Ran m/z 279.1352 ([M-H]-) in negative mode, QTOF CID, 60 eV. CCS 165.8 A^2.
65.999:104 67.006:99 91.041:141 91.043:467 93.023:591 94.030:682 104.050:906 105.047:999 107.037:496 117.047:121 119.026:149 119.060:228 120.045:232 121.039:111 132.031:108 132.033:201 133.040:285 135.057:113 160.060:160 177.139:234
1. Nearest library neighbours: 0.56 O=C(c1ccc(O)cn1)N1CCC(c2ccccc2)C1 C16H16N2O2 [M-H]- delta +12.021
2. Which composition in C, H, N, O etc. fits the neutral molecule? C14H20N2O4
3. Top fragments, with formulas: 105.047 C6H5N2-; 94.030 C5H4NO-; 93.023 C5H3NO-
4. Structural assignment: COc1ccnc(C(=O)N(C)C(CC(C)C)C(=O)O)c1
